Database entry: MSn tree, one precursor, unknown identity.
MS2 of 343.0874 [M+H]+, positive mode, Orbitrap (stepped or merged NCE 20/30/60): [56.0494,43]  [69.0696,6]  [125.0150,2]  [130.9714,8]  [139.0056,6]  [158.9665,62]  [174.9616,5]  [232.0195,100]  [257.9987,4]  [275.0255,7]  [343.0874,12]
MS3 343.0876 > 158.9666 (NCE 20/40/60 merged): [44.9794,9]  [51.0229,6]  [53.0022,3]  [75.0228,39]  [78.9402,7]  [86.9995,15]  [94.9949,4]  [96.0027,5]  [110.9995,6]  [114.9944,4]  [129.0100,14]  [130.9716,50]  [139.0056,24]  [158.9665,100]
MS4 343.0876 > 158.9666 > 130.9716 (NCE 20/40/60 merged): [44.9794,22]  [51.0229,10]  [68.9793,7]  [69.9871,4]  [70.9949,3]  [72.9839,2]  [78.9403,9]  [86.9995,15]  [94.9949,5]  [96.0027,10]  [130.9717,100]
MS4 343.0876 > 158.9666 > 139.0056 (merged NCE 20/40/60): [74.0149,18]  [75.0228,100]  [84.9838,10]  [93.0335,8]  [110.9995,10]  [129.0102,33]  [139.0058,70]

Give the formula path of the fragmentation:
C15H20ClN2O3S+ -(C9H16N2O2)-> C6H4ClOS+ -(CO)-> C5H4ClS+
What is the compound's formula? C15H19ClN2O3S
Which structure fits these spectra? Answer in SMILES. O=C(NC1CCCC1)N1CC(S(=O)(=O)c2ccc(Cl)cc2)C1
